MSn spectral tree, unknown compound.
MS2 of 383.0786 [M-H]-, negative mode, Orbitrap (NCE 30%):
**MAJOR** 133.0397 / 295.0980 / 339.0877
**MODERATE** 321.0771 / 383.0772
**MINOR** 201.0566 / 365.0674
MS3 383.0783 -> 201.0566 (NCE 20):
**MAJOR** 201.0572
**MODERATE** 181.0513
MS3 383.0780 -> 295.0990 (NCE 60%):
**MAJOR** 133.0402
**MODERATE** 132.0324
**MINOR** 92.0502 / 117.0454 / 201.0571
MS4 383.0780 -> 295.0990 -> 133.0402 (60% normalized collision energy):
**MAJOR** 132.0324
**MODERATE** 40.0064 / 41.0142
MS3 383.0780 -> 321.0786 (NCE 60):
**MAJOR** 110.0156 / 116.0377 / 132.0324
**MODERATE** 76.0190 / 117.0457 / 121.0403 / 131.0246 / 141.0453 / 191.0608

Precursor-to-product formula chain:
C18H12FN4O5- -(C2O4)-> C16H12FN4O-
C18H12FN4O5- -(CH2O3)-> C17H10FN4O2-
Formula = C18H13FN4O5
Smiles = O=C(O)c1ccc(Nc2nc(Nc3ccc(O)c(C(=O)O)c3)ncc2F)cc1
